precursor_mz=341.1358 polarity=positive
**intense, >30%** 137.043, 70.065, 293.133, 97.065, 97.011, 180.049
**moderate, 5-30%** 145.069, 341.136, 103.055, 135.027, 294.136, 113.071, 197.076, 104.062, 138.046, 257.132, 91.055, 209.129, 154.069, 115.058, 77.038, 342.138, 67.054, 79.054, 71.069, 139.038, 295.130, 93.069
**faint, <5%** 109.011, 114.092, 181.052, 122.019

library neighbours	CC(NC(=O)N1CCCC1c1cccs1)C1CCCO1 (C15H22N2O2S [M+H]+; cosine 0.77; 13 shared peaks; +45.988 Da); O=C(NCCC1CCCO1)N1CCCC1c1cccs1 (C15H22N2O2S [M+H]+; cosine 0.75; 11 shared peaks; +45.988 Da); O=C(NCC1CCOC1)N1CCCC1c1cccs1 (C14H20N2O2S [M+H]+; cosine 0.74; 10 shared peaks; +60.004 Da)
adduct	[M+H]+
formula	C16H24N2O2S2
precursor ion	C16H25N2O2S2+
fragments	293.133 C15H21N2O2S+, 137.043 C8H9S+, 97.065 C6H9O+, 97.011 C5H5S+, 70.065 C4H8N+
rdbe	6
smiles	CSC1(CNC(=O)N2CCCC2c2cccs2)CCOCC1
instrument	Bruker timsTOF Pro 2
collision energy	20/40/60 eV combined
ccs	173.8
